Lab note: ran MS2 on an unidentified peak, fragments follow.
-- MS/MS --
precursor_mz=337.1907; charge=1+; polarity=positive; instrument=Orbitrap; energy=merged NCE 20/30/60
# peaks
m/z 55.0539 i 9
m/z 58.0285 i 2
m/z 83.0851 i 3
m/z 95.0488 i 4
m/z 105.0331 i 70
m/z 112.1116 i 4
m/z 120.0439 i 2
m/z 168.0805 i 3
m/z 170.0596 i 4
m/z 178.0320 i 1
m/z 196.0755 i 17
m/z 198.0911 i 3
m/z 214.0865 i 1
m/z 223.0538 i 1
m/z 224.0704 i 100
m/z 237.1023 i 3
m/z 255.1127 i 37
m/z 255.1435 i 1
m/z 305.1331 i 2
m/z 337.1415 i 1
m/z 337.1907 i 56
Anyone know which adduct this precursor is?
[M+H]+
Note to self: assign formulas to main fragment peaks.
255.1127 C15H15N2O2+, 224.0704 C14H10NO2+, 105.0331 C7H5O+
Precursor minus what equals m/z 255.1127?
C6H10
Structurally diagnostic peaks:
105.0331 = benzoyl
Formula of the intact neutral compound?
C21H24N2O2
Assigned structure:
CN(C(=O)c1cccc(NC(=O)c2ccccc2)c1)C1CCCCC1
